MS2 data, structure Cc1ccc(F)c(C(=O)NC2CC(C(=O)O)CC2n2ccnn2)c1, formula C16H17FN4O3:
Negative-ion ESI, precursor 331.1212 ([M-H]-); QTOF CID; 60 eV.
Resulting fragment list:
89.039 : 999
68.025 : 327
109.045 : 267
197.071 : 149
129.059 : 137
173.072 : 134
158.062 : 128
130.065 : 71
Ion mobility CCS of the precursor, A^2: 176.9
